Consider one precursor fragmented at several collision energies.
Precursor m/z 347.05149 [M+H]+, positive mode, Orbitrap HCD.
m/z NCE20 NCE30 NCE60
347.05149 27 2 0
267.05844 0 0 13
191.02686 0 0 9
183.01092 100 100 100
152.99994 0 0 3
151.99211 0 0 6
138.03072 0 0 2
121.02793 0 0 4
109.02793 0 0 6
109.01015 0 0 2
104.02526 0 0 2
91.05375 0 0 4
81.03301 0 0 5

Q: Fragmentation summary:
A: 267.05844 C15H11N2OS+; 183.01092 C8H7O3S+
Q: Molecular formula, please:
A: C16H14N2O3S2
Q: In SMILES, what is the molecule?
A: Cc1nc2cc(NC(=O)c3ccccc3S(C)(=O)=O)ccc2s1
